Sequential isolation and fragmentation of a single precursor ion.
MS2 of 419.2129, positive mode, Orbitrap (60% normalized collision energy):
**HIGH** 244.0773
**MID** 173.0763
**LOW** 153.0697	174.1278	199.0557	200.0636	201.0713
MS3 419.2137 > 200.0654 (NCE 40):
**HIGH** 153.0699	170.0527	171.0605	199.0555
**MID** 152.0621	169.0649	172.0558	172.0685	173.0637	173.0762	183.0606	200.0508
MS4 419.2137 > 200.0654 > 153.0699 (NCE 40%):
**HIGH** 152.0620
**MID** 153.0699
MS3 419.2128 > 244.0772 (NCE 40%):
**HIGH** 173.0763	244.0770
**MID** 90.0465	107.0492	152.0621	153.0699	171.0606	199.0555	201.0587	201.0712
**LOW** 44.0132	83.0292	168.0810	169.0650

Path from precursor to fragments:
C26H28FN2O2+ -(C12H17N)-> C14H11FNO2+
Question: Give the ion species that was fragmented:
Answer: [M+H]+
Question: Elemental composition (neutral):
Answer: C26H27FN2O2
Question: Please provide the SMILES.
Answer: Cc1cc(C)cc(C2CCCN2Cc2ccc(Oc3ccc(C(N)=O)cc3F)cc2)c1
Question: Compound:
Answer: Aticaprant
